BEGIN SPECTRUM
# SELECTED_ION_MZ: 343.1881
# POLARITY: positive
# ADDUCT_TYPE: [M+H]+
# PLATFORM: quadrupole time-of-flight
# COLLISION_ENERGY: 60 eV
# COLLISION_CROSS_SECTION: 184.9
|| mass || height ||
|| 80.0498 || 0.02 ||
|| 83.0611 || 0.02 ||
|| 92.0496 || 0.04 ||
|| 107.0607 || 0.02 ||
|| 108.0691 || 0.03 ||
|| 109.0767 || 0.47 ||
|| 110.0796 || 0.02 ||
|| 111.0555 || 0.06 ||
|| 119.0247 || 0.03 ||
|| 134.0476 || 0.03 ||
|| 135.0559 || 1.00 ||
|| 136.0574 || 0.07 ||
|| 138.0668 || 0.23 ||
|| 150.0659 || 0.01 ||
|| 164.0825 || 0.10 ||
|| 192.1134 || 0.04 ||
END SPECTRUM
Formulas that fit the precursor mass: C9H24ClFN10O (+0.3 ppm), C17H22N6O2 (+1.2 ppm), C16H32ClFO2S (+3.7 ppm), C19H28F2OS (-6.0 ppm); 44 CHNOPSFCl formulas within 10 ppm
MolecularFormula: C17H22N6O2
What's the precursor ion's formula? C17H23N6O2+
What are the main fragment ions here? 138.0668 C6H8N3O+, 135.0559 C7H7N2O+, 109.0767 C6H9N2+
Elucidated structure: Cc1cc(NC(=O)NC2CCN(c3nccn(C)c3=O)CC2)ccn1
